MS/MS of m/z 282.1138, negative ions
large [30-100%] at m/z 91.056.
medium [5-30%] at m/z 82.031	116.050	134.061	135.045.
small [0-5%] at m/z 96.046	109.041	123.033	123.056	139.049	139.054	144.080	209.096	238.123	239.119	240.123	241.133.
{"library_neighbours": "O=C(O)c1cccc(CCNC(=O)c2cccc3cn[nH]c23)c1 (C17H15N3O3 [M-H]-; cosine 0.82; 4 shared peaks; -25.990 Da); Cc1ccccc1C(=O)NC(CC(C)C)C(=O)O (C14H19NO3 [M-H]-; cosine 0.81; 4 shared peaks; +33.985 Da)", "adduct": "[M-H]-", "candidate_formulas": "C17H17NO3 (+0.8 ppm), C15H19F2NS (+1.6 ppm), C11H23Cl2N3O (-2.6 ppm), C8H22N5O2PS (-7.4 ppm); 25 CHNOPSFCl formulas within 10 ppm", "formula": "C17H17NO3", "precursor_ion": "C17H16NO3-", "fragments": "135.045 C8H7O2-; 134.061 C8H8NO-; 116.050 C8H6N-; 91.056 C7H7-", "smiles": "c1ccc(C(=O)O)cc1CCNC(=O)c1ccccc1C", "instrument": "Bruker timsTOF Pro 2", "collision_energy": "40 eV", "ccs": "171.6"}
